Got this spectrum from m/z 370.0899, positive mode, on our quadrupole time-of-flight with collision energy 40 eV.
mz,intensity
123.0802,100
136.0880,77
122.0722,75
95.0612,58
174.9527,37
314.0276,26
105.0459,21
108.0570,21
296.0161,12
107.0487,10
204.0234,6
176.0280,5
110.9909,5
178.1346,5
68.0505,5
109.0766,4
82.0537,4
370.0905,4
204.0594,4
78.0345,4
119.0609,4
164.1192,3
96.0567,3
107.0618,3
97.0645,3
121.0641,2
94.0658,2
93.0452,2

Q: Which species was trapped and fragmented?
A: [M+H]+
Q: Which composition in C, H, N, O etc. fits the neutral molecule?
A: C15H19N3O4S2
Q: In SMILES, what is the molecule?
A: CC(C)Cn1ncc(NS(=O)(=O)c2cc(C(=O)O)cs2)c1C1CC1
Q: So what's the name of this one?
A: 5-{[5-cyclopropyl-1-(2-methylpropyl)-1H-pyrazol-4-yl]sulfamoyl}thiophene-3-carboxylic acid
